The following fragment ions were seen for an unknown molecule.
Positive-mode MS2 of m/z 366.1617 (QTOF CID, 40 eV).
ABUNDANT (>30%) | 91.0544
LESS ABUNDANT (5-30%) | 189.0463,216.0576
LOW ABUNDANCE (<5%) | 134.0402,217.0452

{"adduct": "[M+H]+", "formula": "C21H20FN3O2", "smiles": "CC(C)N(Cc1ccccc1)C(=O)c1nn(-c2ccc(F)cc2)ccc1=O", "name": "N-benzyl-1-(4-fluorophenyl)-4-oxo-N-(propan-2-yl)-1,4-dihydropyridazine-3-carboxamide"}
